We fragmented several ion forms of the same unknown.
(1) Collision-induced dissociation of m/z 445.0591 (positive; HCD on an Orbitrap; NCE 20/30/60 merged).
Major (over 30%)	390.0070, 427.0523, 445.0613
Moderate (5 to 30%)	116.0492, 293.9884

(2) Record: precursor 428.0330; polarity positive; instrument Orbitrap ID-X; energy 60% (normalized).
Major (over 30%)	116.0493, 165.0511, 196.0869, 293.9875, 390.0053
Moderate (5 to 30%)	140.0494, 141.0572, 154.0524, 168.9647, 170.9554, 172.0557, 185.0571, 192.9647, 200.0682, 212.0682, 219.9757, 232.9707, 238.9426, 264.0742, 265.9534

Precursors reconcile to 427.0253 from 445.0591 as [M+NH4]+; 427.0257 from 428.0330 as [M+H]+.
1. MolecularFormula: C16H13BrF3N5O
2. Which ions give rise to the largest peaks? from the [M+H]+ precursor, 265.9534 C7H4BrF3N3+; 238.9426 C6H3BrF3N2+; 185.0571 C10H8F3+; 165.0511 C10H7F2+; 116.0493 C8H6N+
3. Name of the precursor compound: 3-bromo-N-(cyanomethyl)-5-phenyl-7-(trifluoromethyl)-4,5,6,7-tetrahydropyrazolo[1,5-a]pyrimidine-2-carboxamide
4. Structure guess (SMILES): N#CCNC(=O)c1nn2c(c1Br)NC(c1ccccc1)CC2C(F)(F)F
